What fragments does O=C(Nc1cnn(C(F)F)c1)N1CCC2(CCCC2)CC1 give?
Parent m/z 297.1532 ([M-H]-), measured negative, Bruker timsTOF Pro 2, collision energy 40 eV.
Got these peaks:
66.000 153 C3NO-
90.010 389 C4N3-
92.026 53 C4H2N3-
131.008 24
138.011 975 C5HFN3O-
230.130 999 C13H16N3O-
277.148 229 C14H18FN4O-
CCS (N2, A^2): 174.2
